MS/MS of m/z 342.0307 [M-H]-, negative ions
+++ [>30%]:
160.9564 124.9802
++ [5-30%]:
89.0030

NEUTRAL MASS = 343.0378
FORMULA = C15H15Cl2NO4
PRECURSOR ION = C15H14Cl2NO4-
FRAGMENTS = 160.9564 C6H3Cl2O-; 124.9802 C6H2ClO-; 89.0030 C6HO-
RDBE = 8
SMILES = O=C(O)C1(C(=O)N2CCC(Oc3ccc(Cl)c(Cl)c3)C2)CC1
NAME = 1-[3-(3,4-dichlorophenoxy)pyrrolidine-1-carbonyl]cyclopropane-1-carboxylic acid
INSTRUMENT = Bruker timsTOF Pro 2
COLLISION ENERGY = 60 eV
CCS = 177.9
